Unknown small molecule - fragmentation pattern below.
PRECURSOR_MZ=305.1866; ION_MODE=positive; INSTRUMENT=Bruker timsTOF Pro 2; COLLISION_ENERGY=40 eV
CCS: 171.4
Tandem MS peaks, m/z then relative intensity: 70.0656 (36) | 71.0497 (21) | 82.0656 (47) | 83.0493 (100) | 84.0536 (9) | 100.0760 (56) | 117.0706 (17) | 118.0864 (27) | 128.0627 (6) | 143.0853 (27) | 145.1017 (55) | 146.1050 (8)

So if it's [M+H]+, the molecule itself is 305.1866 - 1.0073 = 304.1793 Da.
Q: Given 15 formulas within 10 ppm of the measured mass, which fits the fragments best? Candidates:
C17H24N2O3 +2.1 ppm, 98%
C10H21FN8O2 +7.1 ppm, 94%
C12H22F2N6O -9.8 ppm, 74%
Fragments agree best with C17H24N2O3, which has 7 rings plus double bonds and a +2.1 ppm error.
Interpretation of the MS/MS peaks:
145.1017 C11H13+, loss of C6H12N2O3
143.0853 C11H11+, loss of C6H14N2O3
118.0864 C5H12NO2+, loss of C12H13NO
100.0760 C5H10NO+, loss of C12H15NO2
83.0493 C5H7O+, loss of C12H18N2O2
82.0656 C5H8N+, loss of C12H17NO3
70.0656 C4H8N+, loss of C13H17NO3
Portions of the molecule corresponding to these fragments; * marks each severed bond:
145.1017 *CC1(C)Cc2ccccc2C1
143.0853 *CC1(C)Cc2ccccc2C1
118.0864 *NCC1(O)CCOC1
100.0760 *NCC1(*)CCOC1
Final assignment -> 1-[(3-hydroxyoxolan-3-yl)methyl]-3-[(2-methyl-2,3-dihydro-1H-inden-2-yl)methyl]urea, C17H24N2O3, OC1(CNC(=O)NCC2(C)Cc3ccccc3C2)CCOC1
